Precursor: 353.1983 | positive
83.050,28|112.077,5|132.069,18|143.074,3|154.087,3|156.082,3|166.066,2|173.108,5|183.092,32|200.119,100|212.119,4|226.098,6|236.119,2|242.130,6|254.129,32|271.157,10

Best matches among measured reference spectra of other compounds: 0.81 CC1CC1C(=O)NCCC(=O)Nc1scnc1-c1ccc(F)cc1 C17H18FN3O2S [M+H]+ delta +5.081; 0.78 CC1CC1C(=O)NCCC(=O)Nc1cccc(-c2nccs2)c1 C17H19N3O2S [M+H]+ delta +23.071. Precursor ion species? [M+H]+. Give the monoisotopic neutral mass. 352.1899. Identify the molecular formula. C20H24N4O2. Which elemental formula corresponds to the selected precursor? C20H25N4O2+. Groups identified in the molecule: amide, benzene ring, pyrazole. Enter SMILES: CC1CC1C(=O)NCCC(=O)Nc1c2c(nn1-c1ccccc1)CCC2. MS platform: Bruker timsTOF Pro 2. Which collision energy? 40 eV. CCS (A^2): 185.1.
